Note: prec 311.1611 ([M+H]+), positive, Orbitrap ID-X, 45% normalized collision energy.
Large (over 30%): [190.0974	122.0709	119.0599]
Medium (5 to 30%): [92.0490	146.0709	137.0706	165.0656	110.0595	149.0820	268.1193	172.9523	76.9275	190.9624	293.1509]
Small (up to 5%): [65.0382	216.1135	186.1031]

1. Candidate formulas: C16H26N2S2 (+0.3 ppm), C16H18N6O (-1.2 ppm), C15H28ClFOS (+1.6 ppm), C8H20ClFN10 (-2.2 ppm); 16 CHNOPSFCl formulas within 5 ppm
2. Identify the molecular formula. C16H18N6O
3. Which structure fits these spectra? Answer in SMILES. O=C(c1cc(C2CC2)ncn1)N1CCN(c2ncccn2)CC1
